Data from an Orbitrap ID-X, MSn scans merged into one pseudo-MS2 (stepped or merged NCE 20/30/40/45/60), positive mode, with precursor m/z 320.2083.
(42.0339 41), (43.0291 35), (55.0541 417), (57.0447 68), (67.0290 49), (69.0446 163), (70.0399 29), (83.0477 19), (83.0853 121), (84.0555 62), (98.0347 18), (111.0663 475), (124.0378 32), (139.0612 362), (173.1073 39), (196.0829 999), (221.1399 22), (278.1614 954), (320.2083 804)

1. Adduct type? [M+H]+
2. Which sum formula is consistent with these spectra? C16H25N5O2
3. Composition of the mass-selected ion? C16H26N5O2+
4. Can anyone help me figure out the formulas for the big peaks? 278.1614 C13H20N5O2+, 196.0829 C7H10N5O2+, 55.0541 C4H7+
5. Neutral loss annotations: C3H6 (propene) to 278.1614
6. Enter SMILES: C1(Nc2nc3c(c(=O)n(C)c(=O)n3C)n2C(C)C)CCCCC1
